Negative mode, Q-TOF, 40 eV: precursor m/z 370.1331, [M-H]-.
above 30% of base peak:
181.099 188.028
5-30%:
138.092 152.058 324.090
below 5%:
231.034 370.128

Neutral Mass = 371.1401
Formula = C20H22ClN3O2
Fragments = 324.090 C18H15ClN3O-, 188.028 C11H7ClN-, 181.099 C9H13N2O2-, 138.092 C8H12NO-
Groups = amide, benzene ring, pyridine, aryl chloride
Smiles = C1CCC(NC(=O)c2cncc(-c3ccc(Cl)cc3)c2)(C(=O)NCC)C1
Name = 5-(4-chlorophenyl)-N-[1-(ethylcarbamoyl)cyclopentyl]pyridine-3-carboxamide
